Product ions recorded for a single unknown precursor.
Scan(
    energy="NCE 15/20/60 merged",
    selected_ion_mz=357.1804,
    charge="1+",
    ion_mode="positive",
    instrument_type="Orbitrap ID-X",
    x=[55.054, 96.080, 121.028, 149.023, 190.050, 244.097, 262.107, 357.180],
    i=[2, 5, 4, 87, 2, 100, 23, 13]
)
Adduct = [M+H]+
Formula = C20H24N2O4
Smiles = O=C1CCCCCN1C(=O)c1cccc(C(=O)N2CCCCCC2=O)c1
